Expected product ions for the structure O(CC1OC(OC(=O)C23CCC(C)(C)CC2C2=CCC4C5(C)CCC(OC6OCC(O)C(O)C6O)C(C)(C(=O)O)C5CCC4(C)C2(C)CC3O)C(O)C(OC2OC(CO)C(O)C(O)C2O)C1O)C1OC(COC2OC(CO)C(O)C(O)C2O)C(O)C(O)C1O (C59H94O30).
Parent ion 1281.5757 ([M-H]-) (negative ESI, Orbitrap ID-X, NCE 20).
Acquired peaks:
125.024 999 C6H5O3-
633.362 745 C35H53O10-
179.055 533 C6H11O6-
